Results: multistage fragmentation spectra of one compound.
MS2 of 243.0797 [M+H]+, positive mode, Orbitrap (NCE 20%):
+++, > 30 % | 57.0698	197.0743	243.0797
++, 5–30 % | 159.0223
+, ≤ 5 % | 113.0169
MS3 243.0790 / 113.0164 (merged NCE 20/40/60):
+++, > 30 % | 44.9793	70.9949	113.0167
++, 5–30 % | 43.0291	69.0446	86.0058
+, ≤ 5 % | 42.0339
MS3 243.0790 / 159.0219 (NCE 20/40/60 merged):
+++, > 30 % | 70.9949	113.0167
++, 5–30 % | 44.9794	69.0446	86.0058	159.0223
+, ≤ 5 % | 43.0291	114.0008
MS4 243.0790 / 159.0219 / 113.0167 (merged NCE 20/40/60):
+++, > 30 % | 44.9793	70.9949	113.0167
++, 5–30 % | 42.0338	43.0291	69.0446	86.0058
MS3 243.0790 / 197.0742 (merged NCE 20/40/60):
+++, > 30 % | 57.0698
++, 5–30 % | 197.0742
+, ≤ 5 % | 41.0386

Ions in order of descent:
C10H15N2O3S+, minus C6H10O3 gives C4H5N2S+
C10H15N2O3S+, minus C5H8O gives C5H7N2O2S+, minus CH2O2 gives C4H5N2S+
C10H15N2O3S+, minus CH2O2 gives C9H13N2OS+
Formula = C10H14N2O3S
Smiles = CC(C)(C)C(=O)Nc1nc(CC(=O)O)cs1
